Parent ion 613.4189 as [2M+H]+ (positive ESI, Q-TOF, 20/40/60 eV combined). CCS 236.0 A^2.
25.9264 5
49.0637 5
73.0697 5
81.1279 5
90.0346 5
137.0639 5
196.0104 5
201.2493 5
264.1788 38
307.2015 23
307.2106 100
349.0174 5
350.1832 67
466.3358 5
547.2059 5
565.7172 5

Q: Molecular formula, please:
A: C16H26N4O2
Q: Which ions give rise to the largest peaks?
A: 90.0346 C6H4N+
Q: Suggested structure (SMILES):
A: CCN1CCN(C2CCN(C(=O)Cc3cc(C)no3)C2)CC1
